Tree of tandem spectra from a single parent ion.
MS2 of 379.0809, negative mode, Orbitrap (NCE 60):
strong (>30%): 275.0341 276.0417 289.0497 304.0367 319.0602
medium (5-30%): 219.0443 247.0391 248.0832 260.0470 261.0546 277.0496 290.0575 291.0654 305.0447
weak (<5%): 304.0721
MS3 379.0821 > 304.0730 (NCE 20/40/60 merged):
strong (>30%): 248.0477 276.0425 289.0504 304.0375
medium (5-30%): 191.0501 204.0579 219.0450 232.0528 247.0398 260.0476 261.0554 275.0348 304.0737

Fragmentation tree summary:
C21H15O7- -(C2H3O3)-> C19H12O4-
Which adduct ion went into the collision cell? [M-H]-
Empirical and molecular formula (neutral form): C21H16O7
What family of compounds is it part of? Lignans, neolignans and related compounds > Arylnaphthalene lignans
Pathway/superclass/class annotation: Shikimates and Phenylpropanoids; Lignans
Elucidated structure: COc1cc2c(O)c3c(c(-c4ccc5c(c4)OCO5)c2cc1OC)C(=O)OC3
Name: Diphyllin
